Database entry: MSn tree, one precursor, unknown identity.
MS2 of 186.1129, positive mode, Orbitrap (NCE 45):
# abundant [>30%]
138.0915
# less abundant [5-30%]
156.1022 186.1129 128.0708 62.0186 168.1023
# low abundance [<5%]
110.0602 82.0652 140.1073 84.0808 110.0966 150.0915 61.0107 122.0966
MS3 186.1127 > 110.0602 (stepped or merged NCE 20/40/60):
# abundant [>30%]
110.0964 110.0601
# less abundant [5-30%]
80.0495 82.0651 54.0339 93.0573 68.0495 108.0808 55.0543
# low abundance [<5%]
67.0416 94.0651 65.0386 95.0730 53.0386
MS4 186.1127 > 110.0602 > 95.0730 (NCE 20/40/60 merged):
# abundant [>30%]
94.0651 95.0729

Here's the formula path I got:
C9H16NO3+ -(C3H8O2)-> C6H8NO+
{"adduct": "[M+H]+", "formula": "C9H15NO3", "class": "Quinuclidines / Quinuclidones", "smiles": "O=C1C2CCN(CC2)C1(CO)CO", "name": "prima-1"}
